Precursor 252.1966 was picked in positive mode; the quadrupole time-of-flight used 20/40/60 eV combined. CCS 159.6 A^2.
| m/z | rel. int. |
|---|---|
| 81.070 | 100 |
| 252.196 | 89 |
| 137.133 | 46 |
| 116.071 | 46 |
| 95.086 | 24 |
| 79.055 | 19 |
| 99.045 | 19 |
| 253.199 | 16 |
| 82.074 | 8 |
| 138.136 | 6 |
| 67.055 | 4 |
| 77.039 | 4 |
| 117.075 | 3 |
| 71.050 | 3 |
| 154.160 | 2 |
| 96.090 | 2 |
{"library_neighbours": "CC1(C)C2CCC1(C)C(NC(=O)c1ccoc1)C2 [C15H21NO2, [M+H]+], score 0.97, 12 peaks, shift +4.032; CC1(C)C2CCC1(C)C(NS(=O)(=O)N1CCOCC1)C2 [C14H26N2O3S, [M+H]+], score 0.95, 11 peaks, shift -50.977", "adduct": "[M+H]+", "candidate_formulas": "C8H25N7S (+0.4 ppm), C12H26FNO3 (-1.4 ppm), C15H25NO2 (+3.2 ppm), C10H26ClN5 (+6.6 ppm), C8H22FN7O (+9.3 ppm)", "formula": "C15H25NO2", "precursor_ion": "C15H26NO2+", "fragments": "137.133 C10H17+; 116.071 C5H10NO2+; 99.045 C5H7O2+; 95.086 C7H11+; 81.070 C6H9+; 79.055 C6H7+; 67.055 C5H7+", "smiles": "CC1(C)C2CCC1(C)C(NC(=O)C1CCOC1)C2"}
